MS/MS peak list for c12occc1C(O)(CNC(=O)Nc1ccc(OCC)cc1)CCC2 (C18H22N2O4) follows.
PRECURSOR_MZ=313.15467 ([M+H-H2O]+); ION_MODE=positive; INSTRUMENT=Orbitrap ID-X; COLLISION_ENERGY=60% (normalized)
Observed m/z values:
strong (>30%): 105.06950 133.06444
medium (5-30%): 55.01759 79.05389 103.05385 115.05394
weak (<5%): 81.03317 91.05390 108.04402 110.05972 122.05952 122.09609 132.08046 138.09096 150.09113 165.06957 167.08507
